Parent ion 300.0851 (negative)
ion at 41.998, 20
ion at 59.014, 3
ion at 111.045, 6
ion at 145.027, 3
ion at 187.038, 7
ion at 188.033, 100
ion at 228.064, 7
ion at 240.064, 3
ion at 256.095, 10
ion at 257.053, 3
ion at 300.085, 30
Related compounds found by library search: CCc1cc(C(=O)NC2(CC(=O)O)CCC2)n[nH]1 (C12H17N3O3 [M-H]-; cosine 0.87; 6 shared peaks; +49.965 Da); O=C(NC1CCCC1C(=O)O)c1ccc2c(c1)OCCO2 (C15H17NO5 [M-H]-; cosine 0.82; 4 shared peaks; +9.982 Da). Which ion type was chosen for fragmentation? [M-H]-. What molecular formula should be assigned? C14H14F3NO3. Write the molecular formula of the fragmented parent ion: C14H13F3NO3-. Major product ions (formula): 256.095 C13H13F3NO-, 188.033 C8H5F3NO-, 41.998 CNO-. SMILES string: O=C(O)CC1(NC(=O)c2cccc(C(F)(F)F)c2)CCC1. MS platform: Orbitrap ID-X. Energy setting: NCE 30%.
